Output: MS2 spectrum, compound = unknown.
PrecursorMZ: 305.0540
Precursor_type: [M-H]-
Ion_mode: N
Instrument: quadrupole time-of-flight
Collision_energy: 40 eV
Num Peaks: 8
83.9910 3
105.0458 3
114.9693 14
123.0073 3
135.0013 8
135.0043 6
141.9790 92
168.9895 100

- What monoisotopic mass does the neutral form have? 306.0609
- State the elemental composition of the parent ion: C13H13N4OS2-
- Determine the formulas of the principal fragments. 168.9895 C6H5N2S2-, 141.9790 C5H4NS2-, 105.0458 C6H5N2-
- formula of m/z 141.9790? C5H4NS2-
- what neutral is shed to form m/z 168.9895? C7H8N2O
- Assigned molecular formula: C13H14N4OS2
- How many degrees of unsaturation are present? 9
- Which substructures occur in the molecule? nitrile, urea, thiophene, thiazole
- Common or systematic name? 3-(2-cyanoethyl)-3-cyclopropyl-1-{5-methylthieno[2,3-d][1,3]thiazol-2-yl}urea
- Give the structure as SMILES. s1c(NC(=O)N(CCC#N)C2CC2)nc2sc(C)cc12
